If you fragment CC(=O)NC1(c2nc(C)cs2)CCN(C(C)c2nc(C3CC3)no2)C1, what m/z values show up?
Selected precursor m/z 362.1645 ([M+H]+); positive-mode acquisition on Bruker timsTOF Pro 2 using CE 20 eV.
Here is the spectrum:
strong (>30%): 252.117 [C12H18N3OS+]
medium (5-30%): 193.080 [C10H13N2S+] 254.114 362.164 [C17H24N5O2S+]
CCS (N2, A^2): 187.0
